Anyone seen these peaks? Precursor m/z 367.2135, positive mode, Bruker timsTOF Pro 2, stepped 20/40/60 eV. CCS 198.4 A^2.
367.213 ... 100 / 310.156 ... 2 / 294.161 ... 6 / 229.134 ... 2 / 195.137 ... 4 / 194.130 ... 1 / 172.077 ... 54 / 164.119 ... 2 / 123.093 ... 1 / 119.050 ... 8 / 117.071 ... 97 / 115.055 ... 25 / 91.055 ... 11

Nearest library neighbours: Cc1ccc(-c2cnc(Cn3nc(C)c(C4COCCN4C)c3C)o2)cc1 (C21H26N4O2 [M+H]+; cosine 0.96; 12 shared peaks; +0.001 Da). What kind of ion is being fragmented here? [M+H]+. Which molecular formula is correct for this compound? C21H26N4O2. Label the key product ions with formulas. 294.161 C18H20N3O+; 172.077 C11H10NO+; 91.055 C7H7+. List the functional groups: tertiary amine, benzene ring, morpholine, pyrazole. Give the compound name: 3-(3,5-dimethyl-1-{[5-(2-methylphenyl)-1,3-oxazol-2-yl]methyl}-1H-pyrazol-4-yl)-4-methylmorpholine. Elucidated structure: Cc1ccccc1-c1cnc(Cn2nc(C)c(C3COCCN3C)c2C)o1.
